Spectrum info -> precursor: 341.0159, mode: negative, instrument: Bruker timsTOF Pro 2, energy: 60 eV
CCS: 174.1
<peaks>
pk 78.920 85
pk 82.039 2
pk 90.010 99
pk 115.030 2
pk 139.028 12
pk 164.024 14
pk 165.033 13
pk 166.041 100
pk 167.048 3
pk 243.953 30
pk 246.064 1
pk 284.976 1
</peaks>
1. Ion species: [M-H]-
2. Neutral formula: C14H11BrN6
3. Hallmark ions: 78.920 = bromide
4. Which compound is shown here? 8-bromo-4-{[(1-methyl-1H-1,2,4-triazol-3-yl)methyl]amino}quinoline-3-carbonitrile
5. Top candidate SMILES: c1ccc(Br)c2ncc(C#N)c(NCc3ncn(C)n3)c12
